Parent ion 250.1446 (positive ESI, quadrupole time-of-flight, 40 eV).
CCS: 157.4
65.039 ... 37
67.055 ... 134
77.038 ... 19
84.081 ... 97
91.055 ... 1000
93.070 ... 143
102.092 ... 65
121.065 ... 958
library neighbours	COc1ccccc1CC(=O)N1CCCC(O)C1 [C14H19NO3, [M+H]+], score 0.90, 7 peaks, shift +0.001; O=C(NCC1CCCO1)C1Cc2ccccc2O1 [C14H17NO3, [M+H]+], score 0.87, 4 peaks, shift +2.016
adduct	[M+H]+
neutral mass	249.1365
candidate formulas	C7H19N7OS (+0.6 ppm), C14H19NO3 (+3.3 ppm), C12H16FN5 (-6.6 ppm), C9H20ClN5O (+6.8 ppm); 8 CHNOPSFCl formulas within 10 ppm
formula	C14H19NO3
smiles	COc1ccccc1CC(=O)NC1CCC(O)C1
name	N-[(1S,3R)-3-hydroxycyclopentyl]-2-(2-methoxyphenyl)acetamide
